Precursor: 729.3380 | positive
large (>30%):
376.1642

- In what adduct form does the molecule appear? [2M+Na]+
- Suggest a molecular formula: C20H23N3O3
- What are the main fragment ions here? 376.1642 C20H23N3NaO3+
- Instrument: Bruker timsTOF Pro 2
- Collision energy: 40 eV
- Collision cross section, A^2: 274.5
